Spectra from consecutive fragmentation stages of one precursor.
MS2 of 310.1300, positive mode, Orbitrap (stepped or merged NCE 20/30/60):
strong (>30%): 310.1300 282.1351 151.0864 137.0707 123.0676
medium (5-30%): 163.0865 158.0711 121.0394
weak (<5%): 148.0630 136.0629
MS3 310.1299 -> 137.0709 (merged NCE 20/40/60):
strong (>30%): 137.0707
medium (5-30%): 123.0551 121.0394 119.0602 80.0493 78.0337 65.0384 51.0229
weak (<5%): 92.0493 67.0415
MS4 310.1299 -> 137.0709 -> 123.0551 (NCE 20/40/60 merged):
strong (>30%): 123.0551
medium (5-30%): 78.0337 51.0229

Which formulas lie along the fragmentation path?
C16H16N5O2+ -(C9H7N3O)-> C7H9N2O+ -(CH2)-> C6H7N2O+
Adduct	[M+H]+
Formula	C16H15N5O2
Smiles	COc1cc(N2CCN(c3ccc(C#N)cn3)CC2=O)ccn1
